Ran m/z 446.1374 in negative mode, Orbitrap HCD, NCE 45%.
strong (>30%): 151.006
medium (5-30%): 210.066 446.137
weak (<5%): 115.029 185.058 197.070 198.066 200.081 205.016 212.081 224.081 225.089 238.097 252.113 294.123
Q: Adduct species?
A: [M-H]-
Q: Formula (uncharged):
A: C24H22ClN5O2
Q: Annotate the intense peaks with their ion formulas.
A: 238.097 C14H12N3O-, 212.081 C12H10N3O-, 210.066 C12H8N3O-, 200.081 C11H10N3O-, 151.006 C7H4ClN2-
Q: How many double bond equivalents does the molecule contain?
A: 16
Q: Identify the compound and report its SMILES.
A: COc1ccc(-c2cc(N3CCC(C(=O)Nc4cc(Cl)ccc4C#N)CC3)ncn2)cc1
